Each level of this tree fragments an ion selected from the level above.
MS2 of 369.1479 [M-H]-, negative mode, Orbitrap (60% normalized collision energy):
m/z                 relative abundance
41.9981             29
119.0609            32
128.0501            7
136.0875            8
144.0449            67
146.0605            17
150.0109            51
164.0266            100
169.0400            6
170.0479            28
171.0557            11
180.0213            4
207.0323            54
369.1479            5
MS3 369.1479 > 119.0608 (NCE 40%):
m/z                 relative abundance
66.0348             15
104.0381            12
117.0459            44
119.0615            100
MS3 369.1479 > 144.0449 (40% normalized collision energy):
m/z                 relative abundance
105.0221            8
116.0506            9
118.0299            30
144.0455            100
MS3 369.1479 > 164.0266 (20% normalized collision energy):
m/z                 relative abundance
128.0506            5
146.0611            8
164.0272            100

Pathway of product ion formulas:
C20H22ClN4O- -(C13H15ClN2O)-> C7H7N2-
C20H22ClN4O- -(C11H15N3O)-> C9H7ClN-
Which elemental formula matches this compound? C20H23ClN4O. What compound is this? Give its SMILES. CC(C)n1cc2c(n1)C(NC(=O)Cc1c[nH]c3cccc(Cl)c13)CCC2.
